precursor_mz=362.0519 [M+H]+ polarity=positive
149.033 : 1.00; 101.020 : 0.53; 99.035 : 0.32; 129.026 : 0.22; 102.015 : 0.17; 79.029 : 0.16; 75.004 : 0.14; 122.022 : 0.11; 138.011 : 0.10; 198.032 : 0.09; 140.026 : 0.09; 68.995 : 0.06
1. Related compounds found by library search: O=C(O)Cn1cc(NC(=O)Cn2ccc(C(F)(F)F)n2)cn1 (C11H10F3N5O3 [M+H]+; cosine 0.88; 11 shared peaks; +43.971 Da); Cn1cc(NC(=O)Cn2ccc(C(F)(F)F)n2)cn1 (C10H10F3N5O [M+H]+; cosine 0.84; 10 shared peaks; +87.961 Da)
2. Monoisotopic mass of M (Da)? 361.0441
3. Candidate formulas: C14H11ClF3N3O3 (+1.4 ppm), C13H15NO9S (-5.9 ppm), C10H20NO7PS2 (+7.6 ppm), C12H19ClF2NO3PS (-9.3 ppm); 135 CHNOPSFCl formulas within 10 ppm
4. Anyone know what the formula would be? C14H11ClF3N3O3
5. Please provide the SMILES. COC(=O)c1ccc(Cl)c(NC(=O)Cn2ccc(C(F)(F)F)n2)c1
6. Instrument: Bruker timsTOF Pro 2
7. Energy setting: 60 eV
8. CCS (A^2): 176.8
